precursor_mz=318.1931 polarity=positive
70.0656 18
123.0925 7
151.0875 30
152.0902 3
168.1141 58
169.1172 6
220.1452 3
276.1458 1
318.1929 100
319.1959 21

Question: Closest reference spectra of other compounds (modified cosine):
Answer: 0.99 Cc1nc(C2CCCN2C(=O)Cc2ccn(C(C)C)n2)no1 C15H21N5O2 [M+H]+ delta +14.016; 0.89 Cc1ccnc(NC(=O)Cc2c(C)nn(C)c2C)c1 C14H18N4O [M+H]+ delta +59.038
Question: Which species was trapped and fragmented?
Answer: [M+H]+
Question: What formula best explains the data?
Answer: C16H23N5O2
Question: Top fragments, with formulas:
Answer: 220.1452 C12H18N3O+, 168.1141 C8H14N3O+, 151.0875 C8H11N2O+, 123.0925 C7H11N2+, 70.0656 C4H8N+
Question: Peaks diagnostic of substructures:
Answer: 70.0656 = pyrrolinium (proline/pyrrolidine immonium)
Question: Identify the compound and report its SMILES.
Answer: CCc1nc(C2CCCN2C(=O)Cc2ccn(C(C)C)n2)no1
Question: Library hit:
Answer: 1-[2-(5-ethyl-1,2,4-oxadiazol-3-yl)pyrrolidin-1-yl]-2-[1-(propan-2-yl)-1H-pyrazol-3-yl]ethan-1-one
Question: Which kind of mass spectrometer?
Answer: Bruker timsTOF Pro 2
Question: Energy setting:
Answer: 20 eV
Question: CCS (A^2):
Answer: 179.1
